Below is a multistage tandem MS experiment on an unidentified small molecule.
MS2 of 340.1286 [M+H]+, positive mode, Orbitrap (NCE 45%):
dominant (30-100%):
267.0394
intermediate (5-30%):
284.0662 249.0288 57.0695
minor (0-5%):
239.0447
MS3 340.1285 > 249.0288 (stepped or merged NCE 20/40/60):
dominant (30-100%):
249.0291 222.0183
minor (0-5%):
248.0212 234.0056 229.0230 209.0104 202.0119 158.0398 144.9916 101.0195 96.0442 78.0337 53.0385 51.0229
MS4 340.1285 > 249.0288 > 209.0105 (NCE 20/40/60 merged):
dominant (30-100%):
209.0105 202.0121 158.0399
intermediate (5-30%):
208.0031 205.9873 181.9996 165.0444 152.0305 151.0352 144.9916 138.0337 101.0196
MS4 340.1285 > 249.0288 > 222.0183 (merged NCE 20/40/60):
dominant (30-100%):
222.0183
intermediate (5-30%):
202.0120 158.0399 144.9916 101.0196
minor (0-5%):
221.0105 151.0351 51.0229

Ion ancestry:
C16H20F2N3OS+ -(C4H13NO)-> C12H7F2N2S+ -(C2H2N)-> C10H5F2NS+
C16H20F2N3OS+ -(C4H13NO)-> C12H7F2N2S+ -(CHN)-> C11H6F2NS+
{"formula": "C16H19F2N3OS", "smiles": "CC(C)(C)NC(=O)C1CCN(c2nc3c(F)cc(F)cc3s2)C1"}
